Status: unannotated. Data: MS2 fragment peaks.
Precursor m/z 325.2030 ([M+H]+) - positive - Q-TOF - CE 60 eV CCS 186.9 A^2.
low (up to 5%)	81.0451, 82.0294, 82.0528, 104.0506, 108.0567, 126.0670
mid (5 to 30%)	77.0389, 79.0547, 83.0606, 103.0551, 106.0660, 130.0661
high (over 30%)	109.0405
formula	C19H24N4O
smiles	C(#N)CC(NC(=O)c1cnn(C(CC)CC)c1C)c1ccccc1
